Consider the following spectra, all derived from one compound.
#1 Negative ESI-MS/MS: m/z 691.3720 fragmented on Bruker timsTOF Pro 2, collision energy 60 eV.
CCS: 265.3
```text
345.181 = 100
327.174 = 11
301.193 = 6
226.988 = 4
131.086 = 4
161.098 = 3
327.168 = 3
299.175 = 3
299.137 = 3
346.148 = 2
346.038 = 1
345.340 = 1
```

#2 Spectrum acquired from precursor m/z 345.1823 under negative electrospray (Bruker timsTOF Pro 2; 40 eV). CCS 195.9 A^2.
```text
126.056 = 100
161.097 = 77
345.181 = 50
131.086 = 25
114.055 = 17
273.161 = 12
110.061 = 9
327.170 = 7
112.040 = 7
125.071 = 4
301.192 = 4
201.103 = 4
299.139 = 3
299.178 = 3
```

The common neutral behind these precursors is 346.1896 from 691.3720 as [2M-H]-, 346.1896 from 345.1823 as [M-H]-.
{"formula": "C19H26N2O4", "fragments": "from the [2M-H]- precursor, 345.181 C19H25N2O4-; 301.193 C18H25N2O2-; 299.175 C18H23N2O2-; 161.098 C11H13O-; 131.086 C10H11-", "smiles": "O=C(CN1CCCC1C(=O)O)NCC1(c2ccccc2)CCOCC1"}
